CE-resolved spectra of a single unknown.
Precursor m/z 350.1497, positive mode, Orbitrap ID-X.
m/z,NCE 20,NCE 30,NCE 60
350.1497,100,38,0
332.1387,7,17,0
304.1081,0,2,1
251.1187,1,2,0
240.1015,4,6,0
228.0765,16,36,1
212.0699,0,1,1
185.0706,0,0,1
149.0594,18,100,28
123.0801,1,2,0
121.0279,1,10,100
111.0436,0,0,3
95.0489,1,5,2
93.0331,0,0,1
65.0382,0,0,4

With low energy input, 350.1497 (C20H20N3O3+) is the prominent product ion; with high energy input, 121.0279 (C7H5O2+) is.
Q: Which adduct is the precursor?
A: [M+H]+
Q: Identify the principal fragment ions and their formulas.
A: 332.1387 C20H18N3O2+, 228.0765 C12H10N3O2+, 149.0594 C9H9O2+, 121.0279 C7H5O2+
Q: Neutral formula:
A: C20H19N3O3
Q: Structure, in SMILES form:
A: CCOc1ccc(C(=O)Nc2ccc(Oc3ccc(C)nn3)cc2)cc1
